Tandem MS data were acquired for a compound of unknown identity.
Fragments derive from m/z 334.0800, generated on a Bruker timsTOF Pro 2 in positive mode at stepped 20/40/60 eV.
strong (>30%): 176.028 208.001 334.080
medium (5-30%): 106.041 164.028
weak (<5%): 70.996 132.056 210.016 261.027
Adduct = [M+H]+
Formula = C14H15N5OS2
Smiles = CCc1nnc(C(C)SCc2csc(-c3ncccn3)n2)o1
